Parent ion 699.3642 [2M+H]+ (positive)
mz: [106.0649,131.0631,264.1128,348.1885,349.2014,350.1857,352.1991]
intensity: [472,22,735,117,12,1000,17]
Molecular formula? C21H23N3O2. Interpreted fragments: 350.1857 C21H24N3O2+, 264.1128 C16H14N3O+, 106.0649 C7H8N+. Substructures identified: amide; benzene ring; pyridine. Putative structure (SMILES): O=C(Cc1c[nH]c2ncccc12)Nc1ccc(COC2CCCC2)cc1. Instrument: Bruker timsTOF Pro 2. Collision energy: stepped 20/40/60 eV. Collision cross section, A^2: 273.9.
